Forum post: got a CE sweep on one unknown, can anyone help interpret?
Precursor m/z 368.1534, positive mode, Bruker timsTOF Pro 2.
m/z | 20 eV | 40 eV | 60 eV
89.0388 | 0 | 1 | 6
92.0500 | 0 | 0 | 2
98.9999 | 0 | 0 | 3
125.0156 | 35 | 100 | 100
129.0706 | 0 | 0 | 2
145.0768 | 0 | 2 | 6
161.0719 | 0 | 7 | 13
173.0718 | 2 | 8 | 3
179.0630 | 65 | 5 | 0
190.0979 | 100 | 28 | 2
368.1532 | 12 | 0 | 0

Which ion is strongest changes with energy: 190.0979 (C10H12N3O+) at the low end, 125.0156 (C7H6Cl+) at the high end.
- PRECURSOR_TYPE: [M+H]+
- Major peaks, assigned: 190.0979 C10H12N3O+, 179.0630 C11H12Cl+, 125.0156 C7H6Cl+
- Chemical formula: C21H22ClN3O
- Proposed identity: 2-({[(4-chlorophenyl)(cyclobutyl)methyl]amino}methyl)-9-methyl-4H-pyrido[1,2-a]pyrimidin-4-one
- Assigned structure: Cc1cccn2c(=O)cc(CNC(c3ccc(Cl)cc3)C3CCC3)nc12
